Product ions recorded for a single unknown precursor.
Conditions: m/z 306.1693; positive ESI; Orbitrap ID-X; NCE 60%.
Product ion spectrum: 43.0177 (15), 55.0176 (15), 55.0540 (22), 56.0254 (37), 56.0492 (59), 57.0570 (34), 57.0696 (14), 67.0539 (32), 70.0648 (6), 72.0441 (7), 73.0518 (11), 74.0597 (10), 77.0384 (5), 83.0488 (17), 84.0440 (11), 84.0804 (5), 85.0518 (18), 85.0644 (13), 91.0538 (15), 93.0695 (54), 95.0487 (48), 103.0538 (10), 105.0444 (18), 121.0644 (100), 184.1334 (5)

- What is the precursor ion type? [M+H]+
- How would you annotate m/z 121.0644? C8H9O+
- Identify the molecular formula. C17H23NO4
- What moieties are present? amide; benzene ring
- Give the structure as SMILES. CC(Oc1ccccc1)C(=O)N1CC(OCC2CCOC2)C1
